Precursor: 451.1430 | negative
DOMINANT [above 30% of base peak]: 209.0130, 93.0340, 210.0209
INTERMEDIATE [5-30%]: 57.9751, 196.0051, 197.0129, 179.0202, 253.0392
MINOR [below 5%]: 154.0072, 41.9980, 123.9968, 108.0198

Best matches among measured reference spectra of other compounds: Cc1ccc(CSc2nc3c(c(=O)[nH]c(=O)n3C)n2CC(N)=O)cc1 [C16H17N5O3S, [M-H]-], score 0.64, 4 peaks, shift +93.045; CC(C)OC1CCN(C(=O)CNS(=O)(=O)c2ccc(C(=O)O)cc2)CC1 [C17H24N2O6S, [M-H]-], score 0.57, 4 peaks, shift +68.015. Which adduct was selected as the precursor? [M-H]-. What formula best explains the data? C23H24N4O4S. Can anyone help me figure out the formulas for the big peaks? 253.0392 C9H9N4O3S-; 209.0130 C7H5N4O2S-; 197.0129 C6H5N4O2S-; 93.0340 C6H5O-; 41.9980 CNO-. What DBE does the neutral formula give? 14. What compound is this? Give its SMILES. Cn1c(=O)[nH]c(=O)c2c1nc(SCCc1ccccc1)n2CC(O)COc1ccccc1. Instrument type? Orbitrap ID-X. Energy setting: NCE 60.
